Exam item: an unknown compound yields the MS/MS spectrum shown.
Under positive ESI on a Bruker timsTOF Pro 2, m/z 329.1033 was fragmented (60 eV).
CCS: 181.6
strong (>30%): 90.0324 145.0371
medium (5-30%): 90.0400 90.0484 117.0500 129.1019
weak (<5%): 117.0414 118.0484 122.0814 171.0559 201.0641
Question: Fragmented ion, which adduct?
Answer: [M+Na]+
Question: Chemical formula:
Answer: C16H19ClN2O2
Question: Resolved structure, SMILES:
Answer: OCCCN(Cc1ncc(-c2ccc(Cl)cc2)o1)C1CC1
